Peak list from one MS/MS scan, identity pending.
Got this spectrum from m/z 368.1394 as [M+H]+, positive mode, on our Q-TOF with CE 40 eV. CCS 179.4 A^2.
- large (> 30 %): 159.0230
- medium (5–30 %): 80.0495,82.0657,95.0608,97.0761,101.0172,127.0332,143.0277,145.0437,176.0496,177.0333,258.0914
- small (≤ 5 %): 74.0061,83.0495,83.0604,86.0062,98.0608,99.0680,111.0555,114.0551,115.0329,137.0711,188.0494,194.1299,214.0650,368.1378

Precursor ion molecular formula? C15H22N5O4S+. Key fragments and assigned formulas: 258.0914 C10H16N3O3S+, 143.0277 C5H7N2OS+, 95.0608 C5H7N2+. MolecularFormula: C15H21N5O4S. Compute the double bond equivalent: 8. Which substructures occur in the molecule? sulfonamide, imidazole. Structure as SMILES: c1(C2CC2)noc(C2CCC(CNS(=O)(=O)c3cn(C)c(C)n3)O2)n1.
